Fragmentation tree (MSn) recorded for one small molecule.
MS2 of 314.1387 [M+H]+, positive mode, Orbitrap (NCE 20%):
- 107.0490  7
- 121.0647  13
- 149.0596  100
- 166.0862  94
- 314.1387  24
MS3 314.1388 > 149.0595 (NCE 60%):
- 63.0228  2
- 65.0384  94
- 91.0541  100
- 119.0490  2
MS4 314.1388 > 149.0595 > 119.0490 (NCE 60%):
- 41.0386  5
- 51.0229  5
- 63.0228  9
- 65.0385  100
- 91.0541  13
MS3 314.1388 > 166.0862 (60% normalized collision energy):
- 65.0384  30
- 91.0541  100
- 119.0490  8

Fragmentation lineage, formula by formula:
C18H20NO4+ -(C9H11NO2)-> C9H9O2+ -(CH2O)-> C8H7O+
C18H20NO4+ -(C9H8O2)-> C9H12NO2+
Formula	C18H19NO4
Smiles	O=C(NCCc1ccc2c(c1)OCO2)c1ccccc1CCO
